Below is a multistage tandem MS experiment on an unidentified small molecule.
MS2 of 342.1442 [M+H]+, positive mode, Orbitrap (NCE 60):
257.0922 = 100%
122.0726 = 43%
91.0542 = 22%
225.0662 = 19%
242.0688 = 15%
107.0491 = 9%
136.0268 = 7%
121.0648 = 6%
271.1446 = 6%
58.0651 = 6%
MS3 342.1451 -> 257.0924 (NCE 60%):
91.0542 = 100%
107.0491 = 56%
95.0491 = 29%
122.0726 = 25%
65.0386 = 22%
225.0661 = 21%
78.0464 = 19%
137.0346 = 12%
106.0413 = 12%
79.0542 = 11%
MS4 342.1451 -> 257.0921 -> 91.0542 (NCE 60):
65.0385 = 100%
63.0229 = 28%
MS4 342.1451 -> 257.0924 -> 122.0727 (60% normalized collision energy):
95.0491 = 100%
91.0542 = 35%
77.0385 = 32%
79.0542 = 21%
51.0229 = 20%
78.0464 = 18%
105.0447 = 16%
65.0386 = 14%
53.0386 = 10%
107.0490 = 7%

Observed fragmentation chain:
C18H20N3O4+ -(C4H7NO)-> C14H13N2O3+ -(C7H6N2O3)-> C7H7+
C18H20N3O4+ -(C4H7NO)-> C14H13N2O3+ -(C6H3N2O2)-> C8H10O+
1. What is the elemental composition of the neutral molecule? C18H19N3O4
2. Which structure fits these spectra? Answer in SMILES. O(c1ccc(C)c(OC)c1)c1ccc(N2C(=O)NC(CC)C2=O)cn1
3. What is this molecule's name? AUT1
